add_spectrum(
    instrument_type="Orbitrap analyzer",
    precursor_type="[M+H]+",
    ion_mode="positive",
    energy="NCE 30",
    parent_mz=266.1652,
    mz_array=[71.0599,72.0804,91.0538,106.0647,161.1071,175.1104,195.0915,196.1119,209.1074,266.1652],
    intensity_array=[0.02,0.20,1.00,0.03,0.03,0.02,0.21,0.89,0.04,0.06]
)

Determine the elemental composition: C17H19N3
Which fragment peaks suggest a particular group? 91.0538 = benzyl/tropylium
Groups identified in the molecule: aniline nitrogen, benzene ring
Proposed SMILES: c1ccc(CN(CC2=NCCN2)c2ccccc2)cc1
Compound: antazoline
